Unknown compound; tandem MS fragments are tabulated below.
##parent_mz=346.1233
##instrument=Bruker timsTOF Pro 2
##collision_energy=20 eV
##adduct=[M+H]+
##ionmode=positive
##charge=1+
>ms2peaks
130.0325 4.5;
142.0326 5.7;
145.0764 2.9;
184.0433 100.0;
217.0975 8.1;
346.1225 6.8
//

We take [M+H]+, so the intact neutral weighs 346.1233 - 1.0073 = 345.1160 Da.
Within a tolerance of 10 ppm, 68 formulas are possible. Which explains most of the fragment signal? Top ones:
C12H14F3N7O2 -0.2 ppm, 92%
C14H20FN3O4S +0.5 ppm, 100%
C17H19N3O3S +3.8 ppm, 100%
Coverage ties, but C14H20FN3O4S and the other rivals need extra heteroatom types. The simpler C17H19N3O3S is right (+3.8 ppm; RDBE 10).
MS2 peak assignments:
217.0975 C12H13N2O2+, loss of C5H7NOS
184.0433 C8H10NO2S+, loss of C9H10N2O
142.0326 C6H8NOS+, loss of C11H12N2O2
130.0325 C5H8NOS+, loss of C12H12N2O2
Answer: C17H19N3O3S, Cc1sc(=O)n(CCC(=O)N2CCC(=O)Nc3ccccc32)c1C
